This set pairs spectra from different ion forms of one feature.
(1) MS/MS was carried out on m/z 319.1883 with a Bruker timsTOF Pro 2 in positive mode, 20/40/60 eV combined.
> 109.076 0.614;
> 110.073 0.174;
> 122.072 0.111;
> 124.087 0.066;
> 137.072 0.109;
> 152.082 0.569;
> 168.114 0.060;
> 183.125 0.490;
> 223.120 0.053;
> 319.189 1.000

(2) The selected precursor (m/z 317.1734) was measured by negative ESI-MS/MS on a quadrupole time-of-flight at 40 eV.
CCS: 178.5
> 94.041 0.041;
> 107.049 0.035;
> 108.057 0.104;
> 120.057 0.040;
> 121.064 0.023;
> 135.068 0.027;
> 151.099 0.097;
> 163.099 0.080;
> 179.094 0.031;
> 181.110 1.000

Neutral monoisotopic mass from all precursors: 318.1810 from 319.1883 as [M+H]+; 318.1807 from 317.1734 as [M-H]-.
What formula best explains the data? C15H22N6O2. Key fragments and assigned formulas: from the [M-H]- precursor, 181.110 C8H13N4O-, 163.099 C8H11N4-, 151.099 C7H11N4-, 108.057 C5H6N3-, 94.041 C4H4N3-. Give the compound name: 2-(3,5-dimethyl-1H-pyrazol-1-yl)-N-methyl-N-{[(2S,3S)-3-(1H-1,2,4-triazol-5-yl)oxolan-2-yl]methyl}acetamide. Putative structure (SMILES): Cc1cc(C)n(CC(=O)N(C)CC2OCCC2c2ncn[nH]2)n1.
